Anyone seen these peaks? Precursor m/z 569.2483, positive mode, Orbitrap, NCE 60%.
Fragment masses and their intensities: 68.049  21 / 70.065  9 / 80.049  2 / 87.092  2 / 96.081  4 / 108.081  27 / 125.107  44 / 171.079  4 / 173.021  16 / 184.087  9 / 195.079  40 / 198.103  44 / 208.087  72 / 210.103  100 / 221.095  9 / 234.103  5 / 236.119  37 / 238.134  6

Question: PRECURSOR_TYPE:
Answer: [M+H]+
Question: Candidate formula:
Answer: C29H31F3N6O3
Question: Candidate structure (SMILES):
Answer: c1(C(F)(F)F)cccc(C(=O)NCC(=O)N2CCC(NC3CCC(O)(c4ccc(-c5ncccn5)cn4)CC3)C2)c1
